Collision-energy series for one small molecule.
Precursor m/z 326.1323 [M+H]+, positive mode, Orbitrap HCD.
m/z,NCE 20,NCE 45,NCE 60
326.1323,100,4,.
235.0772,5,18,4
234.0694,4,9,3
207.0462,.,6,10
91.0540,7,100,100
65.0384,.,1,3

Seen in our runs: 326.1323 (C18H20N3OS+) tops the low-energy scan, 91.0540 (C7H7+) tops the high-energy scan.
Which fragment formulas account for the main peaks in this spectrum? 235.0772 C11H13N3OS+, 207.0462 C9H9N3OS+, 91.0540 C7H7+
Q: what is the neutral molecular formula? C18H19N3OS
Top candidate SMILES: Cn1c(NCc2ccccc2)nc2sc3c(c2c1=O)CCCC3
